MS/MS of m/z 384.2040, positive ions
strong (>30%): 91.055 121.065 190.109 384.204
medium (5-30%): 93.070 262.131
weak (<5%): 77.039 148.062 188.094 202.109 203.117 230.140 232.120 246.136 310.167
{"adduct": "[M+H]+", "formula": "C20H25N5O3", "fragments": "262.131 C12H16N5O2+; 190.109 C9H12N5+; 148.062 C6H6N5+; 121.065 C8H9O+; 93.070 C7H9+; 91.055 C7H7+", "smiles": "C1CCCN1c1ncnc2c1ncn2CC(O)COCc1ccccc1OC", "instrument": "Bruker timsTOF Pro 2", "collision_energy": "40 eV", "ccs": "180.0"}
